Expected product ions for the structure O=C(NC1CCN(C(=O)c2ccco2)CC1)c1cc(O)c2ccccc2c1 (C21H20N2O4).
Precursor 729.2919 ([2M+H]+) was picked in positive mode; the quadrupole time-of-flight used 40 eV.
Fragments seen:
171.0450 / 80 <C11H7O2+>
177.1018 / 10 <C10H13N2O+>
178.0880 / 7 <C10H12NO2+>
365.1501 / 100 <C21H21N2O4+>
Collision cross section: 262.6
